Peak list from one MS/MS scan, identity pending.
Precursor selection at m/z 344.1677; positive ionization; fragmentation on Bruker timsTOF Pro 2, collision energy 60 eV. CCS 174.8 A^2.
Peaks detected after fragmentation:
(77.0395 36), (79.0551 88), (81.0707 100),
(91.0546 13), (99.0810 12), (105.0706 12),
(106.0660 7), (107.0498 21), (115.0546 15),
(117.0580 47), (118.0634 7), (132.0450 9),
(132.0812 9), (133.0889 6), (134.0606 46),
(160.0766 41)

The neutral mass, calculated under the [M+H]+ assumption, is 344.1677 - 1.0073 = 343.1604 Da.
47 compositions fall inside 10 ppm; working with C17H23F2NO4 (+2.6 ppm; RDBE 6).
Going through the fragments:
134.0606 C8H8NO+, loss of C9H16F2O3
133.0889 C9H11N+, loss of C8H13F2O4
132.0812 C9H10N+, loss of C8H14F2O4
99.0810 C6H11O+, loss of C11H13F2NO3
91.0546 C7H7+, loss of C10H17F2NO4
81.0707 C6H9+, loss of C11H15F2NO4
Rough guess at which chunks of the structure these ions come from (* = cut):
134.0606 *C(=O)Nc1c(*)cccc1C
99.0810 *CC1CCCCO1
91.0546 *c1cccc(C)c1*
The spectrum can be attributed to N-[2-(difluoromethoxy)-6-methylphenyl]-2-[(oxan-2-yl)methoxy]propanamide, C17H23F2NO4, Cc1cccc(OC(F)F)c1NC(=O)C(C)OCC1CCCCO1.
